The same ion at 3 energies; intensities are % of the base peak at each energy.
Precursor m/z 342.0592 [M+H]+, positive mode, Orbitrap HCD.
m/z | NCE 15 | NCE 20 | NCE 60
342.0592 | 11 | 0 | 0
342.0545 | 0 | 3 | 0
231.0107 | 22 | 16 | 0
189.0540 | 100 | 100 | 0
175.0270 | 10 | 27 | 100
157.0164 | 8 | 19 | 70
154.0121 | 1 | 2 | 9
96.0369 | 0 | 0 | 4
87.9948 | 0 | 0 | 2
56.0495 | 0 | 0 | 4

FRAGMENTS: 231.0107 C7H8ClN4OS+, 189.0540 C6H10ClN4O+, 157.0164 C6H6ClN2O+
FORMULA: C13H13ClFN5OS
SMILES: Cc1c(Cl)c(C(=O)NNC(=S)Nc2ccc(F)cc2)nn1C
